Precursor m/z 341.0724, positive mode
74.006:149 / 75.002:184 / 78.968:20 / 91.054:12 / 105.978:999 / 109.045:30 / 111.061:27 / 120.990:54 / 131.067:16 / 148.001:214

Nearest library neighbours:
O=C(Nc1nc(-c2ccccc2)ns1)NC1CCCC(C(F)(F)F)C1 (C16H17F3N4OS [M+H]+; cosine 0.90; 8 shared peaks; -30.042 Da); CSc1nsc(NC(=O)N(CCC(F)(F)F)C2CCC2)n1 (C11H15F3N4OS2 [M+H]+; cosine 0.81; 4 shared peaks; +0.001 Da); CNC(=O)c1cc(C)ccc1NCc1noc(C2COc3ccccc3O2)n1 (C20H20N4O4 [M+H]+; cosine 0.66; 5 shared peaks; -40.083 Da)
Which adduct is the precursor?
[M+H]+
What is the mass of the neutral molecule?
340.0639
Candidate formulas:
C11H20Cl2F2O5 (-1.4 ppm), C11H15F3N4OS2 (+3.5 ppm), C20H14ClFO2 (-4.4 ppm), C10H19F3O5S2 (+7.4 ppm), C11H21N2O4PS2 (-8.6 ppm); 117 CHNOPSFCl formulas within 10 ppm
So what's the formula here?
C11H15F3N4OS2
Write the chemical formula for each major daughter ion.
148.001 C5HF3NO+; 109.045 C7H6F+
Structure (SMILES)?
CSc1nsc(NC(=O)NC2CCCC(C(F)(F)F)C2)n1
MS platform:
Bruker timsTOF Pro 2
Energy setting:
60 eV
CCS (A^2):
177.8
